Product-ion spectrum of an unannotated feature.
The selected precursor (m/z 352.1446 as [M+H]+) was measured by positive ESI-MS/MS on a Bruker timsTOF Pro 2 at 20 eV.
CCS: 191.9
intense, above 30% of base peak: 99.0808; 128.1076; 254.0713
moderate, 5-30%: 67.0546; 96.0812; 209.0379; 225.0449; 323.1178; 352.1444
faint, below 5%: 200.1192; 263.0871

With [M+H]+ as the ion type, we get M = 352.1446 - 1.0073 = 351.1373.
Accurate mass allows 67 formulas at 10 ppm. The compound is C15H21N5O3S (+2.3 ppm, 8 rings plus double bonds).
Formulas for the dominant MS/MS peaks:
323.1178 C14H19N4O3S+, loss of CH3N
254.0713 C9H12N5O2S+, loss of C6H10O
225.0449 C8H9N4O2S+, loss of C7H13NO
128.1076 C7H14NO+, loss of C8H8N4O2S
99.0808 C6H11O+, loss of C9H11N5O2S
96.0812 C6H10N+, loss of C9H12N4O3S
67.0546 C5H7+, loss of C10H15N5O3S
Conclusion: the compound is COCC(NCc1nnnn1-c1ccc(S(C)(=O)=O)cc1)C1CC1, formula C15H21N5O3S.
